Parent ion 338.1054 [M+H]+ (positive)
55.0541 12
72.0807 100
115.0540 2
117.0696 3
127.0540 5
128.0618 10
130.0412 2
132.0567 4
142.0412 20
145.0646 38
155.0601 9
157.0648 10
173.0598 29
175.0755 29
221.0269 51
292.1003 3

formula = C16H19NO5S
diagnostic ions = 72.0807 = valine immonium
groups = carboxylic acid; methoxy; sulfonamide; benzene ring
smiles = COc1ccc(S(=O)(=O)NC(C(=O)O)C(C)C)c2ccccc12
instrument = Orbitrap ID-X
collision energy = stepped or merged NCE 15/20/60
